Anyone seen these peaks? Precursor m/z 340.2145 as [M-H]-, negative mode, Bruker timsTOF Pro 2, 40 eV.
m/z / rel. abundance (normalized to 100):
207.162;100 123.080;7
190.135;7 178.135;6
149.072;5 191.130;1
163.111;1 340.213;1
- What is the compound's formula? C19H27N5O
- SMILES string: CC(C)c1nc(CC2CCN(C(=O)CCc3ccncc3)CC2)n[nH]1
